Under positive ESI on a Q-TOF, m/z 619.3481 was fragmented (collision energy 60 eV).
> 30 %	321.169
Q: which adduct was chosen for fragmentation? [2M+Na]+
Exact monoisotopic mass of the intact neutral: 298.1794
Molecular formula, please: C17H22N4O
Key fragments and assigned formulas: 321.169 C17H22N4NaO+
